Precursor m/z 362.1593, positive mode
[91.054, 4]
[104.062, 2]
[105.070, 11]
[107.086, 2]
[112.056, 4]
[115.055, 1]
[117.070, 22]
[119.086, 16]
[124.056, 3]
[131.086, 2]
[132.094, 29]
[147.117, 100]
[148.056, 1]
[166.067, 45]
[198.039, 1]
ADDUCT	[M+H]+
NEUTRAL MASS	361.1512
FORMULA	C20H24FNO2S
FRAGMENTS	166.067 C9H9FNO+, 119.086 C9H11+, 117.070 C9H9+, 112.056 C6H7FN+, 91.054 C7H7+
DIAGNOSTIC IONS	91.054 = benzyl/tropylium
SMILES	CC(C)(C)c1ccc(CS(=O)CCC(=O)Nc2ccc(F)cc2)cc1
INSTRUMENT	Bruker timsTOF Pro 2
COLLISION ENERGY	stepped 20/40/60 eV
CCS	191.3
